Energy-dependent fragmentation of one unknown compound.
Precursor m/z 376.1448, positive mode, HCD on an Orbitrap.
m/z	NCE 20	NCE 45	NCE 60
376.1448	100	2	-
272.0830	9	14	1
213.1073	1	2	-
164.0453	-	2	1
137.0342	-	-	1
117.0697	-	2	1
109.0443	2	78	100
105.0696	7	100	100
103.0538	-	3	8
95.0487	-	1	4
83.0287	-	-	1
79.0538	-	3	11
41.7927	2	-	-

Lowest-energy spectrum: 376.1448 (C22H19FN3O2+) on top. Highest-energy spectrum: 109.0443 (C7H6F+) on top.
What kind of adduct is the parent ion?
[M+H]+
Which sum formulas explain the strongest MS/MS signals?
272.0830 C14H11FN3O2+, 109.0443 C7H6F+, 105.0696 C8H9+, 79.0538 C6H7+
What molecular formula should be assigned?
C22H18FN3O2
What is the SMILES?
O=c1c2ncccc2n(Cc2ccccc2F)c(=O)n1CCc1ccccc1
